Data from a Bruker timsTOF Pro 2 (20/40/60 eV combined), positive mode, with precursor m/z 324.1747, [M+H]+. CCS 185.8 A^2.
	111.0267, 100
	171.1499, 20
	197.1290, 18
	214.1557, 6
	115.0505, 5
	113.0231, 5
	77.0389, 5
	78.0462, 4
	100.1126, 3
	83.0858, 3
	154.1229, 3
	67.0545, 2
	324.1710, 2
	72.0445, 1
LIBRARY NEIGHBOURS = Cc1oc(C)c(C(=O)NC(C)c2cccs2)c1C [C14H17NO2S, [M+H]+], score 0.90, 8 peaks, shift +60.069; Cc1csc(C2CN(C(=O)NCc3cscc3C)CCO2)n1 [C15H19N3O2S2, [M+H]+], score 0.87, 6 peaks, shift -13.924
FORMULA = C16H25N3O2S
FRAGMENTS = 197.1290 C10H17N2O2+; 171.1499 C9H19N2O+; 111.0267 C6H7S+
GROUPS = amide, urea, thiophene
SMILES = Cc1ccc(CNC(=O)NCCC(=O)NC2CCCCC2)s1
